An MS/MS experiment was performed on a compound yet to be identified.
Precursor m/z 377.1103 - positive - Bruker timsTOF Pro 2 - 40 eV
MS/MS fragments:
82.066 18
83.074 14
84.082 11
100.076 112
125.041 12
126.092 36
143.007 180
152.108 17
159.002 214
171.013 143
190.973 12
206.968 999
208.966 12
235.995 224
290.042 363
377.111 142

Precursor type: [M+H]+
Which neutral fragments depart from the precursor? C4H9NO (morpholine) to 290.042
Composition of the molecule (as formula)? C16H22ClFN2O3S
Proposed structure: Cc1cc(S(=O)(=O)N2CCCC2CN2CCOCC2)c(Cl)cc1F
So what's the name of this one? 4-{[1-(2-chloro-4-fluoro-5-methylbenzenesulfonyl)pyrrolidin-2-yl]methyl}morpholine
